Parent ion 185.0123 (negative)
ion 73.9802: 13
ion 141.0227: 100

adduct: [M-H]-
formula: C7H7ClN2O2
fragments: 141.0227 C6H6ClN2-
groups: carboxylic acid; pyrazole; aryl chloride
smiles: O=C(O)c1n[nH]c(C2CC2)c1Cl
instrument: Orbitrap ID-X
collision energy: 20% (normalized)
